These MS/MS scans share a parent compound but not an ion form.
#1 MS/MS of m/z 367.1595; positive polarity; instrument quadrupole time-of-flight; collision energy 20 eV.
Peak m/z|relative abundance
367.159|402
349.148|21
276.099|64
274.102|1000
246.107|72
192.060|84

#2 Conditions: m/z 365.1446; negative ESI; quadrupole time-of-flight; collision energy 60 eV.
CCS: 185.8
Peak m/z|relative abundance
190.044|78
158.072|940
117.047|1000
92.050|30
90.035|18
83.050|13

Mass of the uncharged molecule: 366.1522 from 367.1595 as [M+H]+, 366.1519 from 365.1446 as [M-H]-.
State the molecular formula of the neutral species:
C20H22N4OS
Main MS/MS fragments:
from the [M+H]+ precursor, 274.102 C14H16N3OS+; 246.107 C13H16N3S+; 192.060 C9H10N3S+
Putative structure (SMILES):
Cc1nnc(SC(C(=O)Nc2ccccc2)C(C)C)n1-c1ccccc1
What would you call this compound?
3-methyl-2-[(5-methyl-4-phenyl-4H-1,2,4-triazol-3-yl)sulfanyl]-N-phenylbutanamide
